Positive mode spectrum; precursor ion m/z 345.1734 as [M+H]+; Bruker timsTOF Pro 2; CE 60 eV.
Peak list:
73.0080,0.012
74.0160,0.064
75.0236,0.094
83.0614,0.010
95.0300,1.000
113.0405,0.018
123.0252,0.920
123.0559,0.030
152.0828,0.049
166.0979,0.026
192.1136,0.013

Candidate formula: C18H21FN4O2. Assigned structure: COc1cc(C)nc(N2CCCN(C(=O)c3cccc(F)c3)CC2)n1.
